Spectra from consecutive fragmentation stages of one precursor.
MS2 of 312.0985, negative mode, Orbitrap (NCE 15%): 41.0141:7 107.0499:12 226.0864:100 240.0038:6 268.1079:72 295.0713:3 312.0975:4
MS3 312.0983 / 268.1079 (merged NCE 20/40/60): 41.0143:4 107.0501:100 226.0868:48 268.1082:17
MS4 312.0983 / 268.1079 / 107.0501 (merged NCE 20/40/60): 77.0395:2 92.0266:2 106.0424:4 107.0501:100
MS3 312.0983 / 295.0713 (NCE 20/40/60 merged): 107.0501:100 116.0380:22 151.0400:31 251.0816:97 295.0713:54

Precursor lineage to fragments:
C16H14N3O4-, minus CO2 gives C15H14N3O2-, minus C8H7N3O gives C7H7O-
C16H14N3O4-, minus H3N gives C16H11N2O4-
{"adduct": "[M-H]-", "formula": "C16H15N3O4", "class": "Depsides and depsidones", "smiles": "NC(N)=Nc1ccc(C(=O)Oc2ccc(CC(=O)O)cc2)cc1"}
